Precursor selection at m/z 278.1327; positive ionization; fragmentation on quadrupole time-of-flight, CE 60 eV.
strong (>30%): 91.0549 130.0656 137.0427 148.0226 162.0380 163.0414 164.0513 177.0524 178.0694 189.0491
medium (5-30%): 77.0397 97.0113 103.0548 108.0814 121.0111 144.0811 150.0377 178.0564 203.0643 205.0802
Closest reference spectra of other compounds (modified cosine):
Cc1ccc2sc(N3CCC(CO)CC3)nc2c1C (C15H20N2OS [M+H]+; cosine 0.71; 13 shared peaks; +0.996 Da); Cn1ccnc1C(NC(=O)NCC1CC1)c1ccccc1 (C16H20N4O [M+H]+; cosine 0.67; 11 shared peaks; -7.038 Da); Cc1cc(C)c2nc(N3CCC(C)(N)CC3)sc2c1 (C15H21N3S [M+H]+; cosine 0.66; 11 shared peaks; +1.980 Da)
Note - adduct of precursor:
[M+H]+
Formulas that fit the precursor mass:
C14H19N3OS (+1.9 ppm), C13H21ClFNO2 (+3.4 ppm), C12H24NO2PS (-4.0 ppm); 21 CHNOPSFCl formulas within 10 ppm
State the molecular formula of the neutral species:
C14H19N3OS
Precursor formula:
C14H20N3OS+
SMILES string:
Cc1cc(C)c2nc(N3CCOC(CN)C3)sc2c1
